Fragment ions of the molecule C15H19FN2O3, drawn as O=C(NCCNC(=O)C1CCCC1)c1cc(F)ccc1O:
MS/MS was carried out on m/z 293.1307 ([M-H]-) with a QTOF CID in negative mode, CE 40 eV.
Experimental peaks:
91.0195 7, 111.0255 100 "C6H4FO-", 112.0769 36 "C6H10NO-", 136.0206 15 "C7H3FNO-", 150.0361 3 "C8H5FNO-", 154.0312 25 "C7H5FNO2-", 179.0622 5 "C9H8FN2O-", 180.0472 18 "C9H7FNO2-", 197.0733 22 "C9H10FN2O2-", 293.1320 12 "C15H18FN2O3-"
Ion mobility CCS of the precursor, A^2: 171.1
